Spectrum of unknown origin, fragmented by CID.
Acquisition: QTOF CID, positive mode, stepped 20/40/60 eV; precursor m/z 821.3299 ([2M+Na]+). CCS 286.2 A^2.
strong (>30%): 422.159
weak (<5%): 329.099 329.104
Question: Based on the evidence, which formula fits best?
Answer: C23H21N5O2
Question: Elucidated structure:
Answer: Cc1ccc(NC(=O)Nc2ccccc2)cc1NC(=O)Cn1cc2ccccc2n1
